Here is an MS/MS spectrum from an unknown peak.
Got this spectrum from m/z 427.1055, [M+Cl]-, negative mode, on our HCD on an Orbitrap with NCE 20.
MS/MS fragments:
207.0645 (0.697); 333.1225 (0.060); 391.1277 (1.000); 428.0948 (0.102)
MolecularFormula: C22H20N2O5
Canonical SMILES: CC1(C)CC(=O)c2c(O)cc(OCC(=O)Nc3cccc4ncccc34)cc2O1
